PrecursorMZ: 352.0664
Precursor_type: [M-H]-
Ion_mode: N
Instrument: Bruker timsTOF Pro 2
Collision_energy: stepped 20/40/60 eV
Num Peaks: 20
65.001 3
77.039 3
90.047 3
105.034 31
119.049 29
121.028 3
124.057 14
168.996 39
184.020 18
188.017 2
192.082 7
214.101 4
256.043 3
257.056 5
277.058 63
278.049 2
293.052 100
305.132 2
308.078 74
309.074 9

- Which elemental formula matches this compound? C16H16FNO5S
- Which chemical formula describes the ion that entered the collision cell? C16H15FNO5S-
- Neutral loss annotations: CO2 (carbon dioxide) to 308.078
- Contained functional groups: carboxylic acid, methoxy, aniline nitrogen, sulfonamide, benzene ring, aryl fluoride
- Annotation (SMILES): COc1ccc(CC(=O)O)cc1S(=O)(=O)Nc1cc(C)ccc1F
- Name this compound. 2-{3-[(2-fluoro-5-methylphenyl)sulfamoyl]-4-methoxyphenyl}acetic acid
